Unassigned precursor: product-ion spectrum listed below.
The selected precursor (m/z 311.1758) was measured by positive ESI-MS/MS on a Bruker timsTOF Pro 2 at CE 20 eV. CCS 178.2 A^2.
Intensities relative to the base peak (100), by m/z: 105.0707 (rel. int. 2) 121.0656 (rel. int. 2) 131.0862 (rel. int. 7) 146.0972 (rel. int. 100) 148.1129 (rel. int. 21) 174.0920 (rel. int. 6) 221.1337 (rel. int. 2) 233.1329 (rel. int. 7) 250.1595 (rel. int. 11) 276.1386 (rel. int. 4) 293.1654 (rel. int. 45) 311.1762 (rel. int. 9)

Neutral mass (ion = [M+H]+): 311.1758 - 1.0073 = 310.1685 Da.
Mass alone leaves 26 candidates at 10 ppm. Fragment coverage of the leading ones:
C19H22N2O2 +1.3 ppm, 98%
C16H23FN2O3 -2.4 ppm, 98%
C9H20F2N8O2 +2.6 ppm, 96%
C12H19FN8O +6.2 ppm, 90%
Parsimony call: C19H22N2O2 (+1.3 ppm, RDBE 10) beats C16H23FN2O3, which covers the fragments equally but needs more heteroatom kinds.
Main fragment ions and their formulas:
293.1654 C19H21N2O+, loss of water (H2O)
174.0920 C11H12NO+, loss of C8H11NO
148.1129 C10H14N+, loss of C9H9NO2
146.0972 C10H12N+, loss of C9H11NO2
131.0862 C10H11+, loss of C9H12N2O2
Which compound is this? N-{[3-(hydroxymethyl)phenyl]methyl}-3-methyl-1,2,3,4-tetrahydroisoquinoline-2-carboxamide, C19H22N2O2, SMILES CC1Cc2ccccc2CN1C(=O)NCc1cccc(CO)c1.
